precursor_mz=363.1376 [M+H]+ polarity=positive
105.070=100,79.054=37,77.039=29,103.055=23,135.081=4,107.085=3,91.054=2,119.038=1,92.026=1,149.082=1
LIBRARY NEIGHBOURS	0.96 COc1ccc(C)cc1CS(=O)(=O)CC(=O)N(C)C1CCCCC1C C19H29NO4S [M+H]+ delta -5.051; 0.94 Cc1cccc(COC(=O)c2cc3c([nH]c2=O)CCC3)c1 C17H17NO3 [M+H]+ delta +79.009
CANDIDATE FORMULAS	C18H22N2O4S (+0.8 ppm), C14H25ClF2O6 (-1.2 ppm), C8H21ClF2N10S (-6.8 ppm), C13H28FO6PS (-6.9 ppm), C14H23F4O4P (+9.2 ppm); 103 CHNOPSFCl formulas within 10 ppm
FORMULA	C18H22N2O4S
PRECURSOR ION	C18H23N2O4S+
FRAGMENTS	105.070 C8H9+, 79.054 C6H7+, 77.039 C6H5+
GROUPS	amide, methoxy, aniline nitrogen, sulfonamide, benzene ring
SMILES	COc1ccc(C)cc1CN(C)C(=O)c1ccccc1NS(C)(=O)=O
NAME	2-methanesulfonamido-N-[(2-methoxy-5-methylphenyl)methyl]-N-methylbenzamide
INSTRUMENT	Bruker timsTOF Pro 2
COLLISION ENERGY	60 eV
CCS	175.1
